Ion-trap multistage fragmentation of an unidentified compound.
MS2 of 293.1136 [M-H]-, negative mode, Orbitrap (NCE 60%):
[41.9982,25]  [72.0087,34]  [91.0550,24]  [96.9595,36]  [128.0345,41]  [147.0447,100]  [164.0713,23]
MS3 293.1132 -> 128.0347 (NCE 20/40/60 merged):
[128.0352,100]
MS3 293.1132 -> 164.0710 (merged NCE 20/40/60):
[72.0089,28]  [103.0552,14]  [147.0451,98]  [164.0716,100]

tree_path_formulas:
C14H17N2O5- -(C9H11NO2)-> C5H6NO3-
C14H17N2O5- -(C5H7NO3)-> C9H10NO2-
Question: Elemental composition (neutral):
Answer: C14H18N2O5
Question: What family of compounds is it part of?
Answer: Amino acids, peptides, and analogues
Question: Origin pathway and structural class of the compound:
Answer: Amino acids and Peptides / Small peptides
Question: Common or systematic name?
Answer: H-gamma-glu-phe-oh
Question: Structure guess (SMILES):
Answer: NC(CCC(=O)NC(Cc1ccccc1)C(=O)O)C(=O)O
